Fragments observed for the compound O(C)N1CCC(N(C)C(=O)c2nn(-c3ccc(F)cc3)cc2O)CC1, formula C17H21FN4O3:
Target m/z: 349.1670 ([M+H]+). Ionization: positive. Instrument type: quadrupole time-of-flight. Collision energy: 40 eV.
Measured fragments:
Product m/z  Int.
-------------------------
67.042       11
80.050       29
82.065       100
83.073       25
84.080       9
85.065       7
86.060       23
114.092      26
122.040      4
168.114      5
205.041      71
